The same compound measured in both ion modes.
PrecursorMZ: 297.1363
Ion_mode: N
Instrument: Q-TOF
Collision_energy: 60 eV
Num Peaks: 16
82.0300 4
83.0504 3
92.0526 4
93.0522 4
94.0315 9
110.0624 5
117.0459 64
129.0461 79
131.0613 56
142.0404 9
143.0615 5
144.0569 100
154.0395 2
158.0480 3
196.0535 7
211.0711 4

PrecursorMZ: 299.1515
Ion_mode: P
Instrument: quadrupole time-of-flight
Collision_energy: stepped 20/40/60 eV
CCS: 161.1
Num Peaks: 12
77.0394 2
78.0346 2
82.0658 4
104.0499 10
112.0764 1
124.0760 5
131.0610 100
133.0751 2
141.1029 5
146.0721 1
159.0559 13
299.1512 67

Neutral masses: 298.1436 from 297.1363 as [M-H]-; 298.1442 from 299.1515 as [M+H]+.
Formula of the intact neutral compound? C16H18N4O2. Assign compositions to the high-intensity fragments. from the [M+H]+ precursor, 159.0559 C9H7N2O+; 141.1029 C7H13N2O+; 131.0610 C8H7N2+; 124.0760 C7H10NO+; 104.0499 C7H6N+. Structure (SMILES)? Cc1noc(C)c1CCNC(=O)Cc1c[nH]c2ncccc12. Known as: N-[2-(3,5-dimethyl-1,2-oxazol-4-yl)ethyl]-2-{1H-pyrrolo[2,3-b]pyridin-3-yl}acetamide.
